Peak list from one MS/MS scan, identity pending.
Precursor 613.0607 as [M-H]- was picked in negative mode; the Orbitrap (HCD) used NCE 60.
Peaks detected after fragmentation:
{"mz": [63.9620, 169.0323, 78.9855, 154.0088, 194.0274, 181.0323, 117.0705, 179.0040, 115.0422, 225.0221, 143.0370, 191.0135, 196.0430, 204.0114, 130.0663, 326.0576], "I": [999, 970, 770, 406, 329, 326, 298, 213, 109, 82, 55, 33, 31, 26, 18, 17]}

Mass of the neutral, [M-H]- basis: 613.0607 + 1.0073 = 614.0680 Da
Taking C29H24Cl2N2O7S from the 583 candidates at 5 ppm (-0.2 ppm error, RDBE 18).
Top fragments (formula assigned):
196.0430 C9H10NO2S-, loss of C20H13Cl2NO5
194.0274 C9H8NO2S-, loss of C20H15Cl2NO5
181.0323 C9H9O2S-, loss of C20H14Cl2N2O5
169.0323 C8H9O2S-, loss of C21H14Cl2N2O5
115.0422 C8H5N-, loss of C21H18Cl2NO7S
78.9855 CH3O2S-, loss of C28H20Cl2N2O5
63.9620 O2S-, loss of C29H23Cl2N2O5
Which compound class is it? Organic acids and derivatives > Carboxylic acids and derivatives > Amino acids, peptides, and analogues
Identified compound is Lifitegrast; C29H24Cl2N2O7S; OC(=O)C(Cc1cccc(S(C)(=O)=O)c1)NC(=O)c1c(Cl)cc2c(c1Cl)CCN(C(=O)c1ccc3ccoc3c1)C2
